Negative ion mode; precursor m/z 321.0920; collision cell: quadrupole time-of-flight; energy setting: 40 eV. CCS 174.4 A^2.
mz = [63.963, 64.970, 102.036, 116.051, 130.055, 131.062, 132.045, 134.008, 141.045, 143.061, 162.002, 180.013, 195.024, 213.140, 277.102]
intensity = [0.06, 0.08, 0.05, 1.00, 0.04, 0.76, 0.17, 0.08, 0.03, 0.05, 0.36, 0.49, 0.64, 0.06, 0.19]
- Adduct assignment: [M-H]-
- Formula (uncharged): C15H18N2O4S
- Best-matching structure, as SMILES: Cc1ccc(C#N)cc1S(=O)(=O)N1CCCC1CCC(=O)O
